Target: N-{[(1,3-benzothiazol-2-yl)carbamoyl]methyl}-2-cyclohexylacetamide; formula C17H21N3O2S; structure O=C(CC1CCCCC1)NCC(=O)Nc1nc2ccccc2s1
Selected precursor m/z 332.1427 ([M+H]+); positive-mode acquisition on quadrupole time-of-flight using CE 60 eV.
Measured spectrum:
mz,intensity,formula
92.050,5,C6H6N+
97.102,6,C7H13+
109.011,21,
118.053,2,
124.022,17,
136.022,3,C7H6NS+
151.033,100,C7H7N2S+
163.033,3,C8H7N2S+
Ion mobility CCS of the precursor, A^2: 182.4
